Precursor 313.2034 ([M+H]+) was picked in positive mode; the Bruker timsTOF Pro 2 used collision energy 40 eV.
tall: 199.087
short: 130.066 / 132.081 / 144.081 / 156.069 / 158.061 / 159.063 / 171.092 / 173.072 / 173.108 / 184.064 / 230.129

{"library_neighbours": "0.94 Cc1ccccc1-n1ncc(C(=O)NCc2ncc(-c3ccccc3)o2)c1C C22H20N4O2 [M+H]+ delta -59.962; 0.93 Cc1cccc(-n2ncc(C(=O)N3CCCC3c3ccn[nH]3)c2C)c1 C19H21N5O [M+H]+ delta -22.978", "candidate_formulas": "C8H25FN10S (-2.3 ppm), C18H24N4O (+3.6 ppm), C15H28N4OS (-7.2 ppm), C13H24F4N4 (+7.7 ppm); 18 CHNOPSFCl formulas within 10 ppm", "formula": "C18H24N4O", "fragments": "199.087 C12H11N2O+", "smiles": "Cc1ccccc1-n1ncc(C(=O)N(C)C2CCNCC2)c1C"}
